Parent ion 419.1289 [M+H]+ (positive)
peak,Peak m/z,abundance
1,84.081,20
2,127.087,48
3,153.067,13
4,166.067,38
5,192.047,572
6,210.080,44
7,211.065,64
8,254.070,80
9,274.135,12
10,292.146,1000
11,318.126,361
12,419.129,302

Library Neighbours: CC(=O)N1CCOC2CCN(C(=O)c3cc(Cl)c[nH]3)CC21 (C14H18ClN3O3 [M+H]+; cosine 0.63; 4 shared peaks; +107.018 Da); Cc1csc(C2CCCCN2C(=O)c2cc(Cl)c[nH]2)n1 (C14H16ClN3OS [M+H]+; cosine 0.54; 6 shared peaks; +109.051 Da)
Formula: C20H20ClFN4O3
Precursor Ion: C20H21ClFN4O3+
Fragments: 292.146 C15H19FN3O2+, 192.047 C10H7FNO2+, 166.067 C9H9FNO+, 127.087 C6H11N2O+
Smiles: COc1ccc(F)c2[nH]c(C(=O)NC3CCN(C(=O)c4cc(Cl)c[nH]4)CC3)cc12
Instrument: Bruker timsTOF Pro 2
Collision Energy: 20 eV
Ccs: 201.7
